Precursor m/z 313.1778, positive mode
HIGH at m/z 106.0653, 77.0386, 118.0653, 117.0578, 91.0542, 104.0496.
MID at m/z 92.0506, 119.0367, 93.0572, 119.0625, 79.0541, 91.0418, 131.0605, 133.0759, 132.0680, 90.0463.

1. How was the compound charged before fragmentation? [M+H]+
2. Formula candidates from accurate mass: C8H22ClFN10 (+1.2 ppm), C18H23F3O (+1.4 ppm), C16H20N6O (+2.1 ppm), C15H24F4O2 (-2.3 ppm), C10H22F2N6O3 (-5.2 ppm); 31 CHNOPSFCl formulas within 10 ppm
3. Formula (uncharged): C16H20N6O
4. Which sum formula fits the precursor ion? C16H21N6O+
5. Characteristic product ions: 77.0386 = phenyl
6. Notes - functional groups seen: amide, nitrile, benzene ring
7. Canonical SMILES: CC(C)(C)c1nnnn1CC(=O)N(CCC#N)c1ccccc1
8. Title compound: 2-(5-tert-butyl-1H-1,2,3,4-tetrazol-1-yl)-N-(2-cyanoethyl)-N-phenylacetamide
9. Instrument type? Bruker timsTOF Pro 2
10. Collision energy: 60 eV
11. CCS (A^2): 175.7
